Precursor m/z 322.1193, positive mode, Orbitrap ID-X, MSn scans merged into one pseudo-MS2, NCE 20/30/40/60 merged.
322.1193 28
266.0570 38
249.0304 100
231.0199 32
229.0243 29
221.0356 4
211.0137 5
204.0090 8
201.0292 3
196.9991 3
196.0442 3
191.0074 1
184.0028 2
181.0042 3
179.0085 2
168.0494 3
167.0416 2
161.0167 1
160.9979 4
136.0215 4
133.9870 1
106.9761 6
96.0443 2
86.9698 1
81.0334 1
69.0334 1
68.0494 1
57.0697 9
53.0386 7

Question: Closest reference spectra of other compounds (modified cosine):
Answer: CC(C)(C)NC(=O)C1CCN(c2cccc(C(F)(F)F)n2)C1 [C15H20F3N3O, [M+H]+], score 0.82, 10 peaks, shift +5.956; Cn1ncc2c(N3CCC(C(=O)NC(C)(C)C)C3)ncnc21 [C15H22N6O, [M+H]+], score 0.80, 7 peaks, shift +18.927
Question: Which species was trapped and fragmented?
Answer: [M+H]+
Question: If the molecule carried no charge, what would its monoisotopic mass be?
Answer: 321.1123
Question: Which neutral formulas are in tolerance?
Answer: C13H18F3N3OS (-0.8 ppm), C15H16FN3O4 (-1.4 ppm), C12H17F2N3O5 (-5.0 ppm); 25 CHNOPSFCl formulas within 5 ppm
Question: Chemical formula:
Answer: C13H18F3N3OS
Question: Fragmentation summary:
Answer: 266.0570 C9H11F3N3OS+; 249.0304 C9H8F3N2OS+; 231.0199 C9H6F3N2S+
Question: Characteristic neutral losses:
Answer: C4H8 (butene) to 266.0570
Question: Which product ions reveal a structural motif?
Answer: 57.0697 = butyl cation
Question: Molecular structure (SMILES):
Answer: CC(C)(C)NC(=O)C1CCN(c2nc(C(F)(F)F)cs2)C1
